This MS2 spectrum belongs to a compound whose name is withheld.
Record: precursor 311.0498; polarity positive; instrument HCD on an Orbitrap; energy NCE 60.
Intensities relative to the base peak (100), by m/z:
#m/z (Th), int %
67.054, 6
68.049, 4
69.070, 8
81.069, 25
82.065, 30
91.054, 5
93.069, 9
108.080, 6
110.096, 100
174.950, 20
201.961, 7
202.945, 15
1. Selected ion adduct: [M+H]+
2. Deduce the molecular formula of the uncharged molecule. C12H15BrN4O
3. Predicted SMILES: O=C(NC12CCCC1NCC2)c1ncc(Br)cn1
